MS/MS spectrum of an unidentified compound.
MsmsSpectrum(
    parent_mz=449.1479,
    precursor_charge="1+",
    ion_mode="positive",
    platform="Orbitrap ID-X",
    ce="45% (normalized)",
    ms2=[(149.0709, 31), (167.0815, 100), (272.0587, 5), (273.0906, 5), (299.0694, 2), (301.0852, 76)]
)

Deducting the [M+H]+ adduct from the precursor gives 449.1479 - 1.0073 = 448.1406 Da.
134 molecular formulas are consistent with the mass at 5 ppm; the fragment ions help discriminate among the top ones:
C21H17FN8O3 -0.3 ppm, 100%
C23H20F4N2O3 -0.9 ppm, 100%
C13H21FN10O5S +1.1 ppm, 100%
C22H21N6O3P -1.5 ppm, 100%
C23H21ClN6O2 -1.8 ppm, 100%
While C23H21ClN6O2 and C21H17FN8O3 explain an equal share of the peaks, the assignment goes to C23H21ClN6O2 (-1.8 ppm, RDBE 16).
Interpreting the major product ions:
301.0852 C15H14ClN4O+, loss of C8H8N2O
272.0587 C14H11ClN3O+, loss of C9H11N3O
149.0709 C8H9N2O+, loss of C15H13ClN4O
Putative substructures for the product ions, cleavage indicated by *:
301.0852 *N1CCc2c(nc3cc(-c4ccccc4Cl)[nH]n3c2=O)C1
149.0709 *C(=O)c1n[nH]c2c1CCCC2
In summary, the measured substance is O=C(c1n[nH]c2c1CCCC2)N1CCc2c(nc3cc(-c4ccccc4Cl)[nH]n3c2=O)C1, of composition C23H21ClN6O2.
